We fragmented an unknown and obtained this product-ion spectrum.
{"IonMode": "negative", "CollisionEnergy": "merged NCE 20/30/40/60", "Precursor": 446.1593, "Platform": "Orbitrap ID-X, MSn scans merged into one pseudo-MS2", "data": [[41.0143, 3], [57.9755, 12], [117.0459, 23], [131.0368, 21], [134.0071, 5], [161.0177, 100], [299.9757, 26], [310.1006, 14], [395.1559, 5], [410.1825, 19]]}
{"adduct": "[M+Cl]-", "neutral_losses": "ClH (hydrogen chloride) to 410.1825", "formula": "C21H25N5O4", "smiles": "COc1ccc2cc(C(=O)NC3CCN(c4cn(C)c(=O)n(C)c4=O)CC3)[nH]c2c1"}
